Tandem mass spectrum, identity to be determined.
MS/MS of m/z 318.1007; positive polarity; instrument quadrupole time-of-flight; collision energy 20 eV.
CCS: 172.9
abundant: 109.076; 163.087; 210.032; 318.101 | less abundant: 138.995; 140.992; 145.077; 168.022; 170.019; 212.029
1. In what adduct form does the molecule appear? [M+H]+
2. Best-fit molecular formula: C16H16ClN3O2
3. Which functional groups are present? amide; benzene ring; pyridine; aryl chloride
4. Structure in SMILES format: Cc1ccc(NC(=O)CCNC(=O)c2ccccc2Cl)nc1
5. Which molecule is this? 3-[(2-chlorophenyl)formamido]-N-(5-methylpyridin-2-yl)propanamide
